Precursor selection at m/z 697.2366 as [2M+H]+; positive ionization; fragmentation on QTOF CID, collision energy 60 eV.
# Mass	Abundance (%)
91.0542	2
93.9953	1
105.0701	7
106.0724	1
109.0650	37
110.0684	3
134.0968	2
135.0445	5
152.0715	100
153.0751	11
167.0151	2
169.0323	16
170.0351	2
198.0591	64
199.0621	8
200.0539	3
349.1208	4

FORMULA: C17H20N2O4S
PRECURSOR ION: C34H41N4O8S2+
FRAGMENTS: 198.0591 C9H12NO2S+, 169.0323 C8H9O2S+, 152.0715 C8H10NO2+, 135.0445 C8H7O2+, 109.0650 C7H9O+, 105.0701 C8H9+
SMILES: CNS(=O)(=O)c1cccc(C(C)NC(=O)c2ccc(C)c(O)c2)c1
